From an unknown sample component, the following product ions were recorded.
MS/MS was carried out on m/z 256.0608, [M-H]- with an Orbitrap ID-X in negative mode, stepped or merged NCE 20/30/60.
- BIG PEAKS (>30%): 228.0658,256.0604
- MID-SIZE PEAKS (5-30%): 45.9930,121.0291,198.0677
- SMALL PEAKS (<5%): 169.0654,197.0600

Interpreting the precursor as [M-H]- gives M = 256.0608 + 1.0073, i.e. 257.0681 Da.
Mass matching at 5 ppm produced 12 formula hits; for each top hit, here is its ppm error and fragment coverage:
C9H12ClN5O2 +0.5 ppm, 20%
C8H12N5O3P +1.2 ppm, 20%
C12H13F2NOS -2.0 ppm, 66%
C14H11NO4 -2.8 ppm, 100%
C6H13ClFN5O3 -4.0 ppm, 100%
Candidate C14H11NO4 preferred (-2.8 ppm, RDBE 10); candidates such as C6H13ClFN5O3 achieve the same coverage only with more heteroatom kinds.
Subformula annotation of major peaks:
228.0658 C13H10NO3-, loss of carbon monoxide (CO)
198.0677 C13H10O2-, loss of CNO2
197.0600 C13H9O2-, loss of CHNO2
121.0291 C7H5O2-, loss of C7H5NO2
45.9930 NO2-, loss of C14H10O2
Likely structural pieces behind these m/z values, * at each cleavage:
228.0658 *c1cc(Cc2ccccc2)cc([N+](=O)[O-])c1O
121.0291 *c1cc(*)c(O)c(C=O)c1
Formula C14H11NO4 - structure O=Cc1cc(Cc2ccccc2)cc([N+](=O)[O-])c1O.
